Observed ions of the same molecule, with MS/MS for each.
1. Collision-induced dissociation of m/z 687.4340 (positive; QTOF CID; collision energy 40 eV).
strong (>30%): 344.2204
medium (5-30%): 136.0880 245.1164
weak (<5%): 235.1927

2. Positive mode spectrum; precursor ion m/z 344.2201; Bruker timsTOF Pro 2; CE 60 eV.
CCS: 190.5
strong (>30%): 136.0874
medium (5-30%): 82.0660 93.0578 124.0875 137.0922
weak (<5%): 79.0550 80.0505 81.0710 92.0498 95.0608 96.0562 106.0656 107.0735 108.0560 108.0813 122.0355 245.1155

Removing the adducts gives 343.2134 from 687.4340 as [2M+H]+, 343.2128 from 344.2201 as [M+H]+.
Formula	C17H25N7O
Fragments	from the [M+H]+ precursor, 136.0874 C7H10N3+; 124.0875 C6H10N3+; 93.0578 C6H7N+; 82.0660 C5H8N+; 80.0505 C5H6N+
Smiles	C1C(CCC)C1NC(=O)Nc1cnn(Cc2nnc3n2CCCC3)c1
